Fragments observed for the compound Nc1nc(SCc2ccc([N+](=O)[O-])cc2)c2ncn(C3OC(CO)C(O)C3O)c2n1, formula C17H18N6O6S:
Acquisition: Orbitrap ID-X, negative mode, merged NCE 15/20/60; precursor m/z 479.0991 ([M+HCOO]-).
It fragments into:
[
479.0962 : 0.021
433.0931 : 0.024 [C17H17N6O6S-]
301.0498 : 1.000
268.0701 : 0.155
267.0622 : 0.024
165.0109 : 0.528
132.0311 : 0.223 [C5H2N5-]
]
